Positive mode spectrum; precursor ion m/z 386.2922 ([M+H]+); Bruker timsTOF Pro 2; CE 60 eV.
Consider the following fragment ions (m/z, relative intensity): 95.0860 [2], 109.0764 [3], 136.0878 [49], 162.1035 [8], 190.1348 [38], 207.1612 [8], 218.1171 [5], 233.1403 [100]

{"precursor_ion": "C22H36N5O+", "fragments": "233.1403 C12H17N4O+; 218.1171 C11H14N4O+; 207.1612 C11H19N4+; 190.1348 C11H16N3+; 162.1035 C9H12N3+; 136.0878 C7H10N3+; 109.0764 C6H9N2+", "formula": "C22H35N5O", "rdbe": "8", "groups": "urea; piperidine; pyrimidine", "smiles": "CCc1cc(N2CCC(NC(=O)NC3CCCCC34CCCC4)CC2)ncn1"}
